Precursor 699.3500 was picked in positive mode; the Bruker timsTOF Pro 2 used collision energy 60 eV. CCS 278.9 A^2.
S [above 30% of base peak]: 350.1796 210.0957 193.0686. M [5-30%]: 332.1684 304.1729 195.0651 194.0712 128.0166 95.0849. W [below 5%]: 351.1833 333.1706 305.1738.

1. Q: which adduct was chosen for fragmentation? [2M+H]+
2. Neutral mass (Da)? 349.1712
3. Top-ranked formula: C19H27NO3S
4. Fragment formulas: 350.1796 C19H28NO3S+; 332.1684 C19H26NO2S+; 304.1729 C18H26NOS+; 210.0957 C11H16NOS+; 193.0686 C11H13OS+
5. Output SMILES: O=C(NC1CCCC(C(=O)O)CC1)c1csc(C2CCCCC2)c1
